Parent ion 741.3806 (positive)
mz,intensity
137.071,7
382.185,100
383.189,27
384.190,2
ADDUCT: [2M+Na]+
FORMULA: C18H25N5O3
GROUPS: amide, piperidine, pyrazole
SMILES: C1CCC(c2nnc(C3CCCCN3C(=O)c3cn(C)nc3CC)o2)O1
INSTRUMENT: Bruker timsTOF Pro 2
COLLISION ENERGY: 60 eV
CCS: 271.7
